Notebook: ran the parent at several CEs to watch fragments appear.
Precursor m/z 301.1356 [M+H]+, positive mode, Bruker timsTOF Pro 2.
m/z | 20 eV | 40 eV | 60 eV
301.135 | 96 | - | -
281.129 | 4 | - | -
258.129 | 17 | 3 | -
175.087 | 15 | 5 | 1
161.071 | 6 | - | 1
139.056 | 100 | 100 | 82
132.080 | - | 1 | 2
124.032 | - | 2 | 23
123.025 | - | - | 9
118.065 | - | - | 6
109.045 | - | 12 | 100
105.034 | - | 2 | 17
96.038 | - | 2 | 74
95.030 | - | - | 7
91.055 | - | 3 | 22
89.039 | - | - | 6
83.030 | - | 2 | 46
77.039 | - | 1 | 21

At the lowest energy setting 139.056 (C8H8FO+) is the base peak; at the highest, 109.045 (C7H6F+) is.
{"formula": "C17H17FN2O2", "smiles": "COc1cccc(CNc2ccc3c(c2)C(=O)NCC3)c1F"}
